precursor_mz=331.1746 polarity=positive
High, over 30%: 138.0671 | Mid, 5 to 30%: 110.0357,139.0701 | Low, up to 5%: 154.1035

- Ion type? [M+H]+
- What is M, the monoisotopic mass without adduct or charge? 330.1667
- Possible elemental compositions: C15H21F3N4O (+1.7 ppm), C13H27FO8 (-5.1 ppm), C11H28Cl2N6O (-8.6 ppm); 42 CHNOPSFCl formulas within 10 ppm
- Neutral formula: C15H21F3N4O
- Identify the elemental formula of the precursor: C15H22F3N4O+
- Determine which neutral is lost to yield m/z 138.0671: C9H14F3N
- Total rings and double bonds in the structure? 6
- Structural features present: amide, piperidine, trifluoromethyl
- Write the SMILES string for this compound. C1CCC12CN(C(=O)c1nn(CC)nc1C)CCC2C(F)(F)F
- Instrument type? Bruker timsTOF Pro 2
- Which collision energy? 40 eV
- Collision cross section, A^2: 170.9
